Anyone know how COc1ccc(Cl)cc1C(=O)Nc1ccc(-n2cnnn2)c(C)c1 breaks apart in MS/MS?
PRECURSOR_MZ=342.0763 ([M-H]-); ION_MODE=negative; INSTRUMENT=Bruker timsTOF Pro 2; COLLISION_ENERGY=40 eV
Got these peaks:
strong (>30%): 145.064 172.052
medium (5-30%): 111.001 [C6H4Cl-]
weak (<5%): 144.056 [C8H6N3-] 158.036 282.044
Ion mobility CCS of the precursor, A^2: 183.7
